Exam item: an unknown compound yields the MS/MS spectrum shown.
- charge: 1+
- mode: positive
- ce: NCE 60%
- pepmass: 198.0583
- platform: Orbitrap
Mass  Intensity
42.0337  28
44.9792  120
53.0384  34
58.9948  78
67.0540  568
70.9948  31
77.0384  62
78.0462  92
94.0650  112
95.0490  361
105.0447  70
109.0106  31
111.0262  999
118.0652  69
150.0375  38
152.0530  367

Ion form [M+H]+; neutral M computed as 198.0583 - 1.0073 = 197.0510.
We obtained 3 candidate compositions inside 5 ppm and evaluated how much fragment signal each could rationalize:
C9H11NO2S -0.1 ppm, 98%
C7H5F2N5 -1.4 ppm, 9%
C4H12ClN5S +4.2 ppm, 9%
C7H5F2N5 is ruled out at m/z 111.0262, a fragment that C9H11NO2S explains as C6H7S+.
Most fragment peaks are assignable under C9H11NO2S, so it is kept (-0.1 ppm, RDBE 5).
Annotated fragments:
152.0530 C8H10NS+, loss of formic acid (or H2O + CO) (CH2O2)
150.0375 C8H8NS+, loss of CH4O2
111.0262 C6H7S+, loss of C3H5NO2
109.0106 C6H5S+, loss of C3H7NO2
67.0540 C5H7+, loss of C4H5NO2S
53.0384 C4H5+, loss of C5H7NO2S
Our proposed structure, n1c(C)sc2c1C(C(=O)O)CCC2, matches the formula C9H11NO2S.
Without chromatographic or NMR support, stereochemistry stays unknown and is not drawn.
